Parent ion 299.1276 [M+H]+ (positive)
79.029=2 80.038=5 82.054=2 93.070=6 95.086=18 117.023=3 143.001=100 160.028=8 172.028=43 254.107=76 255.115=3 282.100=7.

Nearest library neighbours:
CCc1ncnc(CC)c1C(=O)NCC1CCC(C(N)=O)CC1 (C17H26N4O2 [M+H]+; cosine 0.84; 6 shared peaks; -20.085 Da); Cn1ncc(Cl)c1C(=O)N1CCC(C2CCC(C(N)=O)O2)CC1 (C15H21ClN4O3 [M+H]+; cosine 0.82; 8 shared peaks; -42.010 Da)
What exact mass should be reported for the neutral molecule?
298.1197
Candidate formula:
C13H19ClN4O2
The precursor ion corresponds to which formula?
C13H20ClN4O2+
Functional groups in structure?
amide; pyrazole; aryl chloride
Please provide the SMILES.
O=C(NCC1CCC(C(N)=O)CC1)c1c(Cl)cnn1C
Instrument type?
Bruker timsTOF Pro 2
Collision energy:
20/40/60 eV combined
CCS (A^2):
197.8
